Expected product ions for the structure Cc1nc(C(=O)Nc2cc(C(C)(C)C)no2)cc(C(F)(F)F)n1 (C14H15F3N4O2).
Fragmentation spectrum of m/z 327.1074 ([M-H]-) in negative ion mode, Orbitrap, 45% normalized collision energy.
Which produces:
41.9984:19 [CNO-] 65.9986:5 [C3NO-] 100.0006:6 105.0460:55 [C6H5N2-] 120.0070:9 161.0334:26 [C6H4F3N2-] 173.0335:10 [C7H4F3N2-] 187.0364:100 199.0365:12 200.0443:30 244.0341:86 327.1076:24 [C14H14F3N4O2-]
